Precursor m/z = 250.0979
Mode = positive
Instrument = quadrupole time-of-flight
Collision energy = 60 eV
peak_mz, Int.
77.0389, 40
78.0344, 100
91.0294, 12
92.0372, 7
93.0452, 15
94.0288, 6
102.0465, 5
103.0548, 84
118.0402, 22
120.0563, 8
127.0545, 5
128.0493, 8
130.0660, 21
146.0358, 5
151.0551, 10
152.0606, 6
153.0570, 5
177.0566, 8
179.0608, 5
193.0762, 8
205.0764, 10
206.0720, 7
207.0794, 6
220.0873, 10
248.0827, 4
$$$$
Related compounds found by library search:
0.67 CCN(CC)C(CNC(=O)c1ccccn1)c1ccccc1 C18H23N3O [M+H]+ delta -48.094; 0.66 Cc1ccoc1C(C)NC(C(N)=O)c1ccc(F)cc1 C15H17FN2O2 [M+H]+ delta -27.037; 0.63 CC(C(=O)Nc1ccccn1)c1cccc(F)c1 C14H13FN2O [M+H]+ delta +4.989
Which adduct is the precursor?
[M+H]+
Monoisotopic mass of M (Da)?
249.0902
Candidate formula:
C15H11N3O
Write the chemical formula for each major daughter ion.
220.0873 C14H10N3+; 120.0563 C6H6N3+; 118.0402 C6H4N3+; 103.0548 C8H7+; 77.0389 C6H5+
Assigned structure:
O=c1[nH]c(C=Cc2ccccc2)nc2cnccc12
